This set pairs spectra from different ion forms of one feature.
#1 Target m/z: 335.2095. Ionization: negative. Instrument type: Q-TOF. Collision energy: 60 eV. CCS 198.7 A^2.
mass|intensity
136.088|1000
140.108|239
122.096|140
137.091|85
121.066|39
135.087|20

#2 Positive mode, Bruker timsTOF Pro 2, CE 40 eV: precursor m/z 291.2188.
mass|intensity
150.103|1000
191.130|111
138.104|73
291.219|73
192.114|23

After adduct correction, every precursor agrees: 290.2113 from 335.2095 as [M+HCOO]-, 290.2115 from 291.2188 as [M+H]+.
formula: C16H26N4O
fragments: from the [M+HCOO]- precursor, 140.108 C8H14NO-, 136.088 C7H10N3-, 122.096 C8H12N-, 121.066 C8H9O-
smiles: CCc1cc(NCCC(=O)NC2CCCCC2)nc(C)n1
